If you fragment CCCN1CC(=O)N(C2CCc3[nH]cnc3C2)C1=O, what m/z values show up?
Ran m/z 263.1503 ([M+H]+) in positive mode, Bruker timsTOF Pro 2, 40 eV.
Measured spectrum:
mz,intensity,formula
77.0393,101,
93.0581,35,C6H7N+
94.0658,352,C6H8N+
104.0500,199,C7H6N+
119.0615,72,C7H7N2+
121.0767,999,C7H9N2+
263.1511,86,C13H19N4O2+
